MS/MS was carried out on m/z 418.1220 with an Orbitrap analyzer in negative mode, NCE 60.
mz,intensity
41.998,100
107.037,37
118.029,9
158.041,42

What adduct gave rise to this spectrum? [M-H]-. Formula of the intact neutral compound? C20H19F2N3O5. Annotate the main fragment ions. 118.029 C7H4NO-; 107.037 C6H5NO-; 41.998 CNO-. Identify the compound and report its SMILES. O=C(Nc1ccc(OC(F)F)cc1)NC1CC(=O)N(c2ccc3c(c2)OCCO3)C1.
